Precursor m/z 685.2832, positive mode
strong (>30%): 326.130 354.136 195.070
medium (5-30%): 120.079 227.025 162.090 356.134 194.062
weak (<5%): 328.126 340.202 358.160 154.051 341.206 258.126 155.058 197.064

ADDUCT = [2M+Na]+
NEUTRAL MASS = 331.1467
FORMULA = C16H21N5OS
PRECURSOR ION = C32H42N10NaO2S2+
FRAGMENTS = 354.136 C16H21N5NaOS+; 162.090 C8H13NNaO+; 120.079 C6H11NNa+
SMILES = c1ccc(-n2nnnc2SCC(=O)N2CCCCCC2)cc1C
INSTRUMENT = Bruker timsTOF Pro 2
COLLISION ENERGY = 40 eV
CCS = 263.2
